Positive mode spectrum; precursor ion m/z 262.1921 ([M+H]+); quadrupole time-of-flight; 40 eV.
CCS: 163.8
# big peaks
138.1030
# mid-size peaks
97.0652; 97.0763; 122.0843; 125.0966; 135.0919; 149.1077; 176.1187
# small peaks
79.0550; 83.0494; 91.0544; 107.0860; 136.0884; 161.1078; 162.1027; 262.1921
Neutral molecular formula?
C15H23N3O
Identify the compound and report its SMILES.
Cc1cc(N(C)C2C3CCOC3C2(C)C)nc(C)n1
